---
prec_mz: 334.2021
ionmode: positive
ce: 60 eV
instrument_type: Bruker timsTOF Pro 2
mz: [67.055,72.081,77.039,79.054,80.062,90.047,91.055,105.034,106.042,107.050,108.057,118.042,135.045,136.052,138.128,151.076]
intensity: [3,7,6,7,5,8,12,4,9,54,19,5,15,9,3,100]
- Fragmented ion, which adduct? [M+H]+
- What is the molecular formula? C19H27NO4
- SMILES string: COc1ccc(CC(=O)N2CC(C)(C)OC3CCCC32)cc1OC
- Compound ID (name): 1-[(4aR,7aR)-2,2-dimethyl-octahydrocyclopenta[b][1,4]oxazin-4-yl]-2-(3,4-dimethoxyphenyl)ethan-1-one
